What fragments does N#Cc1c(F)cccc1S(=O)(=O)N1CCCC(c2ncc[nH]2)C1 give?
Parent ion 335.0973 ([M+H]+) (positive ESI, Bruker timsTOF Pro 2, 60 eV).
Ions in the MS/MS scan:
 Product m/z    Rel. Int.   assignment
--------------------------------------
     150.103            7
     121.077           28
     109.076            8      C6H9N2+
     108.069            7      C6H8N2+
     107.061           10      C6H7N2+
      95.061          100      C5H7N2+
      83.073            6       C5H9N+
